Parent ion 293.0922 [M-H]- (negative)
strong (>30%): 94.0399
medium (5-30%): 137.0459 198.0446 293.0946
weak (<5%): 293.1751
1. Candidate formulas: C12H15ClN6O (-0.4 ppm), C14H18ClF3O (-1.2 ppm), C12H17F3N2OS (-6.4 ppm), C7H17F3N4O3S (+7.2 ppm), C15H19O4P (-8.9 ppm); 38 CHNOPSFCl formulas within 10 ppm
2. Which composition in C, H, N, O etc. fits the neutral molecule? C12H15ClN6O
3. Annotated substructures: amide; pyrimidine; aryl chloride
4. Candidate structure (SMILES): CC(C)c1ncc(Cl)c(C(=O)NC(C)c2nc[nH]n2)n1
5. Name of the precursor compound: 5-chloro-2-(propan-2-yl)-N-[1-(1H-1,2,4-triazol-3-yl)ethyl]pyrimidine-4-carboxamide
6. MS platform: Bruker timsTOF Pro 2
7. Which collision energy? 20/40/60 eV combined
8. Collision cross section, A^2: 175.6
